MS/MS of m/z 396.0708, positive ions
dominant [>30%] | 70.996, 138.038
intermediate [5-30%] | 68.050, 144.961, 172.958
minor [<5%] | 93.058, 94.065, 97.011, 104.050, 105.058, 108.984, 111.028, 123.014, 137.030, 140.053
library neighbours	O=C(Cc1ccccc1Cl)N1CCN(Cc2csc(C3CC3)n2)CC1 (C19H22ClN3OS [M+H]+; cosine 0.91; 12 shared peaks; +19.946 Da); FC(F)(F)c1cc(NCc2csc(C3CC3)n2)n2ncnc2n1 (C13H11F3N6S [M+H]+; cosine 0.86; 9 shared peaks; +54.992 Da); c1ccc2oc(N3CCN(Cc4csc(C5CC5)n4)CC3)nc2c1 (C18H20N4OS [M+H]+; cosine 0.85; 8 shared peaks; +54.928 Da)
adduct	[M+H]+
neutral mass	395.0626
formula	C18H19Cl2N3OS
precursor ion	C18H20Cl2N3OS+
fragments	144.961 C6H3Cl2+; 138.038 C7H8NS+; 68.050 C4H6N+
smiles	c1ccc(C(=O)N2CCN(Cc3csc(C4CC4)n3)CC2)c(Cl)c1Cl
name	1-[(2-cyclopropyl-1,3-thiazol-4-yl)methyl]-4-(2,3-dichlorobenzoyl)piperazine
instrument	Bruker timsTOF Pro 2
collision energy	60 eV
ccs	193.4
